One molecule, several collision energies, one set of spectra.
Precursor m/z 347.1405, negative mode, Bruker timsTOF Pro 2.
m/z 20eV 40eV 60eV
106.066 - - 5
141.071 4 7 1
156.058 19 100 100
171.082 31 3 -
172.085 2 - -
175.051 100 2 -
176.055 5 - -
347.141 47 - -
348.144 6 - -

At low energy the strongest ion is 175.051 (C9H7N2O2-), but at high energy 156.058 (C11H8O-) outgrows it.
{"adduct": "[M-H]-", "fragments": "175.051 C9H7N2O2-; 171.082 C12H11O-; 156.058 C11H8O-", "formula": "C21H20N2O3", "smiles": "COc1ccc2cccc(CC(=O)Nc3ccc(C(N)=O)c(C)c3)c2c1", "name": "4-[2-(7-methoxynaphthalen-1-yl)acetamido]-2-methylbenzamide"}
